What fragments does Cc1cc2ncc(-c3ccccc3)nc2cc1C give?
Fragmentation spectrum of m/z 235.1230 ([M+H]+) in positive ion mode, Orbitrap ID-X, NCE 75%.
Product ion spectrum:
77.0384	7	C6H5+
79.0540	33	C6H7+
103.0541	100
104.0494	12
105.0446	7
105.0698	25
130.0651	32
142.0526	9	C9H6N2+
157.0762	38	C10H9N2+
193.0890	7
219.0924	13	C15H11N2+
